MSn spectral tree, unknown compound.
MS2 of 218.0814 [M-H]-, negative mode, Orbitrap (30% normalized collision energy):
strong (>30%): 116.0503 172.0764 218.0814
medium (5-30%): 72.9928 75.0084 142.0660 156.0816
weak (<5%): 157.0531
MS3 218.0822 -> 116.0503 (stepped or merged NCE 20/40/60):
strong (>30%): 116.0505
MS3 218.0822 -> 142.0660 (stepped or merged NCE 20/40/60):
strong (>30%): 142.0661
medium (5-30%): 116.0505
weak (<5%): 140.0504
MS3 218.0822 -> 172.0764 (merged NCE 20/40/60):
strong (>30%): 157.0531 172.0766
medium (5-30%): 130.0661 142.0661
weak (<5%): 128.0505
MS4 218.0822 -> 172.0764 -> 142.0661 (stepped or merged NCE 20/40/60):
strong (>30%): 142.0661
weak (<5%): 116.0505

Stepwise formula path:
C12H12NO3- -(C4H6O3)-> C8H6N-
C12H12NO3- -(C2H4O3)-> C10H8N-
C12H12NO3- -(CH2O2)-> C11H10NO- -(CH2O)-> C10H8N-
Q: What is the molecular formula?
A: C12H13NO3
Q: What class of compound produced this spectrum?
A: Indoles
Q: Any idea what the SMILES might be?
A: [nH]1cc(C(C)C(O)C(=O)O)c2ccccc12
